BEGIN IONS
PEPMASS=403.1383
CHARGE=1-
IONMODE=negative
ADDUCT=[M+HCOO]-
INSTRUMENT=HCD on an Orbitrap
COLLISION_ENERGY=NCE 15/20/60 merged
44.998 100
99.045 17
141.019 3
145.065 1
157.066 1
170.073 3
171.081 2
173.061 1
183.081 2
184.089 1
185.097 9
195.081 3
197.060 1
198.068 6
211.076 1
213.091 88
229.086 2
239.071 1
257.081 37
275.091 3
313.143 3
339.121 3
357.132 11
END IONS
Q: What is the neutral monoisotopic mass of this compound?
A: 358.1416
Q: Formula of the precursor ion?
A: C21H23O8-
Q: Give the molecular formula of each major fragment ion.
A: 257.081 C15H13O4-, 213.091 C14H13O2-, 44.998 CHO2-
Q: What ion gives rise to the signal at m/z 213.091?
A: C14H13O2-
Q: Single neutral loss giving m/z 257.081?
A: C6H10O4
Q: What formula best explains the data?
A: C20H22O6
Q: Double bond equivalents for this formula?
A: 10
Q: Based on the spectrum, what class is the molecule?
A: Fatty acid esters
Q: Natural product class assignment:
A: Terpenoids; Sesquiterpenoids
Q: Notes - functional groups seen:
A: ester; lactone; ketone; alcohol
Q: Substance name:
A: Deoxypumilin
Q: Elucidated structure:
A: C=C1C(=O)OC2C3C(C)=CC(=O)C3=C(C)C(OC(=O)C(C)=CC)C(O)C12
Q: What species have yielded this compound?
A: Blainvillea acmella
